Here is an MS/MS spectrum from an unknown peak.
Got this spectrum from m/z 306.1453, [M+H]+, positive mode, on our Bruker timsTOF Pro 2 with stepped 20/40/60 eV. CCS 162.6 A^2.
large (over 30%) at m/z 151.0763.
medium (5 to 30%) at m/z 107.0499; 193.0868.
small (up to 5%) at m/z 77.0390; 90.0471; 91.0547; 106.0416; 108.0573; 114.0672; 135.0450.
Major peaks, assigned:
193.0868 C11H13O3+; 151.0763 C9H11O2+; 135.0450 C8H7O2+; 108.0573 C5H6N3+; 107.0499 C7H7O+
Peaks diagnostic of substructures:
107.0499 = hydroxybenzyl, 91.0547 = benzyl/tropylium, 77.0390 = phenyl
Formula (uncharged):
C15H19N3O4
Sum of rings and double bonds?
8
Structure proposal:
COc1ccc(CCC(=O)NCc2nc(C)no2)cc1OC
